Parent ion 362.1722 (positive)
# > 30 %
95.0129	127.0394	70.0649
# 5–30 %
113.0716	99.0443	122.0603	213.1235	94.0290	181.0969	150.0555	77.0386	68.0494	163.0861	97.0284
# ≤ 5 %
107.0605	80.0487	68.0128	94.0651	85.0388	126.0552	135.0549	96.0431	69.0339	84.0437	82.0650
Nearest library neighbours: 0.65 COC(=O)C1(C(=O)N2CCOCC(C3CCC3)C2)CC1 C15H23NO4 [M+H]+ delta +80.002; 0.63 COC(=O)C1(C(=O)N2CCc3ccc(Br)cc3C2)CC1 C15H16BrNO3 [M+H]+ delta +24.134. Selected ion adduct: [M+H]+. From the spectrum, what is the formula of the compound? C18H23N3O5. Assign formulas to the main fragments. 127.0394 C6H7O3+; 113.0716 C5H9N2O+; 99.0443 C5H7O2+; 95.0129 C5H3O2+; 70.0649 C4H8N+. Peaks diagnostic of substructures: 70.0649 = pyrrolinium (proline/pyrrolidine immonium). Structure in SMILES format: COC(=O)C1(C(=O)NC2CCN(C(=O)c3conc3C3CCC3)C2)CC1. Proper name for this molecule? methyl 1-{[(3S)-1-(3-cyclobutyl-1,2-oxazole-4-carbonyl)pyrrolidin-3-yl]carbamoyl}cyclopropane-1-carboxylate. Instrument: Bruker timsTOF Pro 2. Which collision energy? 60 eV. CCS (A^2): 187.2.
